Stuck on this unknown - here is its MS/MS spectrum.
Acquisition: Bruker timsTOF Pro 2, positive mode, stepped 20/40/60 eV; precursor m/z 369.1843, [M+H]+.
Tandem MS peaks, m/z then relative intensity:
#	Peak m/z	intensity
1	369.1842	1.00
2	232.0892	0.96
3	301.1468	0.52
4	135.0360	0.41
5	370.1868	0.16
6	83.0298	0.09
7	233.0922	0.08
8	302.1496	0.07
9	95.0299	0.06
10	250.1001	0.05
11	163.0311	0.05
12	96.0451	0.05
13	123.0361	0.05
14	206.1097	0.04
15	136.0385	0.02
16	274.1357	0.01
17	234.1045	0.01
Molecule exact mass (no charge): 368.1761. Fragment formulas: 301.1468 C16H18FN4O+, 250.1001 C15H12N3O+, 232.0892 C12H11FN3O+, 206.1097 C11H13FN3+, 96.0451 C5H6NO+, 95.0299 C6H4F+. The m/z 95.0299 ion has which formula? C6H4F+. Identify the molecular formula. C19H21FN6O. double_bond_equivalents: 12. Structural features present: amide, benzene ring, pyrrolidine, pyrazole, aryl fluoride. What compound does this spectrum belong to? 1-(2-fluorophenyl)-5-propyl-3-[3-(1H-pyrazol-1-yl)pyrrolidine-1-carbonyl]-1H-1,2,4-triazole. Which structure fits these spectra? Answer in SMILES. CCCc1nc(C(=O)N2CCC(n3cccn3)C2)nn1-c1ccccc1F.
